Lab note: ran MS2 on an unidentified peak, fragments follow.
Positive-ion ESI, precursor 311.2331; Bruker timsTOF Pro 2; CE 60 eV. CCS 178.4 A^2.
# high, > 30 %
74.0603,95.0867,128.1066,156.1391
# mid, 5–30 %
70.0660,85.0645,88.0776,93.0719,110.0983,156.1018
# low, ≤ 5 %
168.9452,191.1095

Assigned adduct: [M+H]+. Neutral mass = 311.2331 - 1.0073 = 310.2258 Da.
Formula: C17H30N2O3, +0.6 ppm, RDBE 4 (one of 12 candidates at 10 ppm).
Fragment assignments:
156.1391 C9H18NO+, loss of C8H13NO2
128.1066 C7H14NO+, loss of C10H17NO2
110.0983 C7H12N+, loss of C10H19NO3
95.0867 C7H11+, loss of C10H20N2O3
93.0719 C7H9+, loss of C10H22N2O3
74.0603 C3H8NO+, loss of C14H23NO2
70.0660 C4H8N+, loss of C13H23NO3
Fragment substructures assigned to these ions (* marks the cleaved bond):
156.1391 *N1CCOCC(C2CCC2)C1
128.1066 *C(C)NC(=O)C(C)(C)C
95.0867 *CC(C*)C1CCC1
93.0719 *CC(C*)C1CCC1
The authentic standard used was N-[1-(6-cyclobutyl-1,4-oxazepan-4-yl)-1-oxopropan-2-yl]-2,2-dimethylpropanamide, C17H30N2O3, SMILES CC(NC(=O)C(C)(C)C)C(=O)N1CCOCC(C2CCC2)C1.
